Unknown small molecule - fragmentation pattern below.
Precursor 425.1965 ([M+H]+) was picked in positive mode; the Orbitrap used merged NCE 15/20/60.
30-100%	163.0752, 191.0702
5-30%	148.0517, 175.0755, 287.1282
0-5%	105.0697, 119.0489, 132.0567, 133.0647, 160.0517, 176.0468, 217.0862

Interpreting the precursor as [M+H]+ gives M = 425.1965 - 1.0073, i.e. 424.1892 Da.
The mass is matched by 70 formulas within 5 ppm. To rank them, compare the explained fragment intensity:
C18H28N6O4S -0.1 ppm, 100%
C22H29FO7 -1.2 ppm, 100%
C16H30FN4O6P +1.2 ppm, 100%
C25H28O6 +1.5 ppm, 100%
C23H30F2O3S +2.0 ppm, 100%
Coverage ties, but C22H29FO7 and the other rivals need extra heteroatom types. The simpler C25H28O6 is right (+1.5 ppm; RDBE 12).
Explained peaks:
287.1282 C17H19O4+, loss of C8H10O2
191.0702 C11H11O3+, loss of C14H18O3
176.0468 C10H8O3+, loss of C15H21O3
175.0755 C11H11O2+, loss of C14H18O4
163.0752 C10H11O2+, loss of C15H18O4
160.0517 C10H8O2+, loss of C15H21O4
148.0517 C9H8O2+, loss of C16H21O4
132.0567 C9H8O+, loss of C16H21O5
What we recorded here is FLLL31, with formula C25H28O6 and SMILES COc1ccc(C=CC(=O)C(C)(C)C(=O)C=Cc2ccc(OC)c(OC)c2)cc1OC.
